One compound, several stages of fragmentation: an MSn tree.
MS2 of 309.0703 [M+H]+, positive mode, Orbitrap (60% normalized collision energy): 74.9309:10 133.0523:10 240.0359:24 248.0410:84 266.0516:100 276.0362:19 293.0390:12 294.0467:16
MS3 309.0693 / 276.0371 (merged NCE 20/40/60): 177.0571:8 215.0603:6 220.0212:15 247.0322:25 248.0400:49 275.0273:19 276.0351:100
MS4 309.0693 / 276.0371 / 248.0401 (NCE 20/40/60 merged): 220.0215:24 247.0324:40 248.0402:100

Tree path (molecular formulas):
C17H13N2O2S+, minus CH5O gives C16H8N2OS+, minus CO gives C15H8N2S+
1. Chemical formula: C17H12N2O2S
2. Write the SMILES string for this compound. c1ccc(OC)cc1-c1cc(-c2cccs2)c(C#N)c(=O)[nH]1
